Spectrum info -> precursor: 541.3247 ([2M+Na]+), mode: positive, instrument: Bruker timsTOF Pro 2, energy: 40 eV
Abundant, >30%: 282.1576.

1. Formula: C15H21N3O
2. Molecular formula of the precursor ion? C30H42N6NaO2+
3. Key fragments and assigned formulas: 282.1576 C15H21N3NaO+
